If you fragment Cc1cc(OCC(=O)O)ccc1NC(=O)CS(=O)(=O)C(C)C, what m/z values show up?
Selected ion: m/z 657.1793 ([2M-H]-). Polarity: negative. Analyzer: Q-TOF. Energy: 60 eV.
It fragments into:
-----
x=270.082 y=1.00 "C12H16NO4S-"
x=206.046 y=0.17 "C10H8NO4-"
x=162.056 y=0.12 "C9H8NO2-"
x=148.040 y=0.62 "C8H6NO2-"
x=147.012 y=0.09 "C5H7O3S-"
x=121.033 y=0.08 "C4H9O2S-"
x=107.018 y=0.54 "C3H7O2S-"
x=78.986 y=0.05 "CH3O2S-"
-----
